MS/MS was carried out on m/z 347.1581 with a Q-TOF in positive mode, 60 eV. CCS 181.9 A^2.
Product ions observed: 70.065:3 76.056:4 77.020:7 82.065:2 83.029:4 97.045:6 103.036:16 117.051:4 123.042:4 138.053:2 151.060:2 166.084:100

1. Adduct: [M+H]+
2. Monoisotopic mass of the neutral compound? 346.1504
3. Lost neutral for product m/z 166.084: C9H11NO3
4. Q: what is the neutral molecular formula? C16H21F3N2O3
5. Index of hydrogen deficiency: 6
6. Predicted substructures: amide; methoxy; tertiary amine; benzene ring; piperidine; trifluoromethyl
7. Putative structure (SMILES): COc1cc(NC(=O)CN2CCCC(C(F)(F)F)C2)cc(OC)c1
8. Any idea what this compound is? N-(3,5-dimethoxyphenyl)-2-[3-(trifluoromethyl)piperidin-1-yl]acetamide
